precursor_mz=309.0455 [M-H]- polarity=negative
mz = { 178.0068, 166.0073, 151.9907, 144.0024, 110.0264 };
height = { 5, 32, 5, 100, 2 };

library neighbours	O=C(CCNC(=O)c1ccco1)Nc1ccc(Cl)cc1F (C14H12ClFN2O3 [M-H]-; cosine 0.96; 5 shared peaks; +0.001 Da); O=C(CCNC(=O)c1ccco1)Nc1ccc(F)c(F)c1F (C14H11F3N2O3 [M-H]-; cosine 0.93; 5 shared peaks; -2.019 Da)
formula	C14H12ClFN2O3
fragments	178.0068 C9H5ClNO-; 151.9907 C7H3ClNO-; 144.0024 C6H4ClFN-
smiles	O=C(CCNC(=O)c1ccco1)Nc1cccc(Cl)c1F
name	N-(3-chloro-2-fluorophenyl)-3-[(furan-2-yl)formamido]propanamide
instrument	Bruker timsTOF Pro 2
collision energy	40 eV
ccs	166.9
